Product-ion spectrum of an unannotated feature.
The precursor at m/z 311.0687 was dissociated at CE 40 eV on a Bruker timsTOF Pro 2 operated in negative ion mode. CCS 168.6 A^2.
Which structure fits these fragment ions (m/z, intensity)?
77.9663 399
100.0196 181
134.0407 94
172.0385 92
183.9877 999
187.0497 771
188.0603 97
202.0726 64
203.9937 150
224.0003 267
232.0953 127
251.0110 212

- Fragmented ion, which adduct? [M-H]-
- Calculated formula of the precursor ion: C11H14F3N2O3S-
- Propose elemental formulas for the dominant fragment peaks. 224.0003 C7H5F3NO2S-, 183.9877 C7H3FNO2S-, 77.9663 NO2S-
- Which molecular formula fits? C11H15F3N2O3S
- Which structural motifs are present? alcohol; aniline nitrogen; sulfonamide; benzene ring; trifluoromethyl
- Report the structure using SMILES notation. CCN(CCO)c1ccc(S(N)(=O)=O)c(C(F)(F)F)c1
